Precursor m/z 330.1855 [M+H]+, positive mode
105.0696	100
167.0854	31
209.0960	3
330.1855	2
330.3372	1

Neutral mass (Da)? 329.1780. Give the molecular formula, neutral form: C23H23NO. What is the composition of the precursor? C23H24NO+. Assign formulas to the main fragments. 167.0854 C13H11+, 105.0696 C8H9+. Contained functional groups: amide, benzene ring. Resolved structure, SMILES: Cc1ccc(CNC(=O)CC(c2ccccc2)c2ccccc2)cc1. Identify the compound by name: N-[(4-methylphenyl)methyl]-3,3-diphenylpropanamide. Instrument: Orbitrap ID-X. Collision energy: NCE 30%.
